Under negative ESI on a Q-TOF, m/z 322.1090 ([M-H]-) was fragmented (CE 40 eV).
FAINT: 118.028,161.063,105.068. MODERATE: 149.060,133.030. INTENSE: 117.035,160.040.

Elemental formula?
C19H17NO4
Putative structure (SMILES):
OC(=O)C(CNC(=O)c1coc2ccccc12)Cc1ccccc1
